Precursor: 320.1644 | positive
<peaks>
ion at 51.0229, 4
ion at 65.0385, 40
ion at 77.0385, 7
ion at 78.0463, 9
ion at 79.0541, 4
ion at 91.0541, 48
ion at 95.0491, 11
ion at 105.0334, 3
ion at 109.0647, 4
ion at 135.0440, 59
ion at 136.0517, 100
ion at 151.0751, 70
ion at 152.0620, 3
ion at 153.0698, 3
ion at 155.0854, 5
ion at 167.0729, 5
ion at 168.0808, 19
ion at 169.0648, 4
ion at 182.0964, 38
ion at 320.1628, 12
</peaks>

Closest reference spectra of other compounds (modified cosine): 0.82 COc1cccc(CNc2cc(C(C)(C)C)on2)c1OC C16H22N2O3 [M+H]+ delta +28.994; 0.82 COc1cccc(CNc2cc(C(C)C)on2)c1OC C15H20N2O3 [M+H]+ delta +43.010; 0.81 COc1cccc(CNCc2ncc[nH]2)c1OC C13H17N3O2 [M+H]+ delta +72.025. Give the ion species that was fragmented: [M+H]+. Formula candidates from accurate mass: C21H21NO2 (-0.3 ppm), C16H22ClN5 (+2.4 ppm), C16H24F3NS (-3.2 ppm), C14H18FN7O (+4.5 ppm); 16 CHNOPSFCl formulas within 5 ppm. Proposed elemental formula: C21H21NO2. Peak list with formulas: 182.0964 C13H12N+, 168.0808 C12H10N+, 151.0751 C9H11O2+, 136.0517 C8H8O2+, 135.0440 C8H7O2+, 95.0491 C6H7O+, 91.0541 C7H7+, 78.0463 C6H6+. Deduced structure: COc1c(CNc2ccc3c4c(cccc24)CC3)cccc1OC. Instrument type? Orbitrap ID-X, MSn scans merged into one pseudo-MS2. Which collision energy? merged NCE 15/20/30/40/60.
